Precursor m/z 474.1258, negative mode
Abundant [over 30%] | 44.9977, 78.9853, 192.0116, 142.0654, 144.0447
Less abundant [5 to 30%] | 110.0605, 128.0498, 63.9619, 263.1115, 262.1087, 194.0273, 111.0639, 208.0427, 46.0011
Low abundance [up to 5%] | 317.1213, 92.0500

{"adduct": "[M-H]-", "neutral_mass": "475.1333", "candidate_formulas": "C23H26ClN3O4S (-0.4 ppm), C13H24ClF2N9O4S (+0.5 ppm), C11H26ClF4N9OS2 (+0.9 ppm), C24H21F4N3OS (-2.3 ppm); 168 CHNOPSFCl formulas within 5 ppm", "formula": "C23H26ClN3O4S", "instrument": "Orbitrap ID-X", "collision_energy": "60% (normalized)"}
